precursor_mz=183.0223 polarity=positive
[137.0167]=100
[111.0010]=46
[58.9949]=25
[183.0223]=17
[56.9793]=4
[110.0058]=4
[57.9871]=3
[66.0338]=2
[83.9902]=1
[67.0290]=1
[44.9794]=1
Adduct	[M+H]+
Neutral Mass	182.0150
Candidate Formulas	C7H6N2O2S (+0.1 ppm), C7H3F5 (-2.6 ppm), C5H8FO4P (+3.3 ppm); 4 CHNOPSFCl formulas within 5 ppm
Formula	C7H6N2O2S
Smiles	O=C([O-])Cc1c[n+]2ccsc2[nH]1
Instrument	Orbitrap ID-X, MSn scans merged into one pseudo-MS2
Collision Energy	stepped or merged NCE 20/30/40/60
